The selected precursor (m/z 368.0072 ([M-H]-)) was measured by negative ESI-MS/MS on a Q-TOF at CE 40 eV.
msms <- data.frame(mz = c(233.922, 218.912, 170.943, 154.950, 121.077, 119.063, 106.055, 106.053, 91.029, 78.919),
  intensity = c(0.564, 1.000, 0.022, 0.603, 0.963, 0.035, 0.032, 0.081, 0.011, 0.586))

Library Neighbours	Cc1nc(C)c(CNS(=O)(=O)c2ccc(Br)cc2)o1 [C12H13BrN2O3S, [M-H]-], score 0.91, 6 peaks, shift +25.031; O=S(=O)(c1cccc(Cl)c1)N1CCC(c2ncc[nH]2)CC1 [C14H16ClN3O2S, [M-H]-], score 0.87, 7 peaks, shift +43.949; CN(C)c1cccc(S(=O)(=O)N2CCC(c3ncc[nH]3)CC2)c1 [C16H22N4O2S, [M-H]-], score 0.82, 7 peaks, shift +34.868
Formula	C14H16BrN3O2S
Groups	sulfonamide; benzene ring; piperidine; imidazole; aryl bromide
Smiles	O=S(=O)(c1ccc(Br)cc1)N1CCC(c2ncc[nH]2)CC1
